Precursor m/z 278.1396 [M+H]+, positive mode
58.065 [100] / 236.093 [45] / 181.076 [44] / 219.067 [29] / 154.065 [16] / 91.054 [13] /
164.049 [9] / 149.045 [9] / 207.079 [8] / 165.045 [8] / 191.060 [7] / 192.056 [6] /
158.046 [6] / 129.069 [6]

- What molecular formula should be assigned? C16H15N5
- Formula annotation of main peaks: 236.093 C13H10N5+, 219.067 C13H7N4+, 158.046 C7H4N5+
- Which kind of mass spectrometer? Orbitrap ID-X
- Which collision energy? NCE 60
